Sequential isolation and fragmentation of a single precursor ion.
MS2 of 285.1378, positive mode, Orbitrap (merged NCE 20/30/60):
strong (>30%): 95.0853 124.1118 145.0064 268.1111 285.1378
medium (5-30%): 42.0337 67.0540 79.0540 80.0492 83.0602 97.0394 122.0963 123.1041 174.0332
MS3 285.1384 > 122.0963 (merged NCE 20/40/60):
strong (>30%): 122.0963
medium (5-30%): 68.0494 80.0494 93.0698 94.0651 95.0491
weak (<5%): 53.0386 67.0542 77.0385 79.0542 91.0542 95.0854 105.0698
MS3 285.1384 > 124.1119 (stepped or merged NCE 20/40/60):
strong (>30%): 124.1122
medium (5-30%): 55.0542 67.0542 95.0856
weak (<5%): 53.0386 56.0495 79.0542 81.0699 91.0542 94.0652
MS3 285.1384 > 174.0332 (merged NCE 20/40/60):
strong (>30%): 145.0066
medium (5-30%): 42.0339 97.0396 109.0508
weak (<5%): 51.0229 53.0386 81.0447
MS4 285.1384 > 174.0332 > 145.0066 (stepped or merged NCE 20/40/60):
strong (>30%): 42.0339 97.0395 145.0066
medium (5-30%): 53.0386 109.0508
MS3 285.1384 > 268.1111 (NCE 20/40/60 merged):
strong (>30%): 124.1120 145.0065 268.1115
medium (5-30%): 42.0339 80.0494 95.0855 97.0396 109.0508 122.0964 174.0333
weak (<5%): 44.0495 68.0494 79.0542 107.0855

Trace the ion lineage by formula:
C12H21N4O2S+ -(C4H9N3O2S)-> C8H12N+
C12H21N4O2S+ -(C4H7N3O2S)-> C8H14N+
C12H21N4O2S+ -(C7H13N)-> C5H8N3O2S+ -(CH3N)-> C4H5N2O2S+
C12H21N4O2S+ -(H3N)-> C12H18N3O2S+
{"adduct": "[M+H]+", "formula": "C12H20N4O2S", "smiles": "Cc1[nH]ncc1S(=O)(=O)N1CC2CCCC(N)C2C1"}
